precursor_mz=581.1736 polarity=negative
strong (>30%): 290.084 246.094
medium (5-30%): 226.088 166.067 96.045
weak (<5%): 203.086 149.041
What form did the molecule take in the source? [2M-H]-. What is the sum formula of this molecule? C15H14FNO4. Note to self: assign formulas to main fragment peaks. 226.088 C14H12NO2-; 96.045 C5H6NO-. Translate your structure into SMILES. O=C(CCc1cccc(F)c1)NCc1ccc(C(=O)O)o1. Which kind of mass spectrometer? Bruker timsTOF Pro 2. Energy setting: stepped 20/40/60 eV. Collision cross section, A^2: 232.0.
